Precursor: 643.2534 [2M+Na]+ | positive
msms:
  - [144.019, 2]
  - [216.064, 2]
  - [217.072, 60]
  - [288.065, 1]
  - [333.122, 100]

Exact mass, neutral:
310.1317
So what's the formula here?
C18H18N2O3
What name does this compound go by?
2-[(2-cyanophenyl)methoxy]-3-methoxy-N,N-dimethylbenzamide
Structure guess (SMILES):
COc1cccc(C(=O)N(C)C)c1OCc1ccccc1C#N
Instrument:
Bruker timsTOF Pro 2
Which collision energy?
40 eV
CCS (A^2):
246.3
